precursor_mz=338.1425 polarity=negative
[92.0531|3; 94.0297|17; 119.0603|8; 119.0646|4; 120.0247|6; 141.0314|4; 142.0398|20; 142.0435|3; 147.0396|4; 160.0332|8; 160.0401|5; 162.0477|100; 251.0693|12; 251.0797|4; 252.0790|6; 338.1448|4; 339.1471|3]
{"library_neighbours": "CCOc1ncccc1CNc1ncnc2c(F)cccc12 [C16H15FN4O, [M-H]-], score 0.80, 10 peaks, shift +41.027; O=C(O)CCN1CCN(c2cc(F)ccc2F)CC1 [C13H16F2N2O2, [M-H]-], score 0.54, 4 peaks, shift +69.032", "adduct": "[M-H]-", "neutral_mass": "339.1495", "formula": "C18H18FN5O", "name": "8-fluoro-N-{[2-(morpholin-4-yl)pyridin-3-yl]methyl}quinazolin-4-amine", "smiles": "Fc1cccc2c(NCc3cccnc3N3CCOCC3)ncnc12", "instrument": "Bruker timsTOF Pro 2", "collision_energy": "40 eV", "ccs": "181.8"}
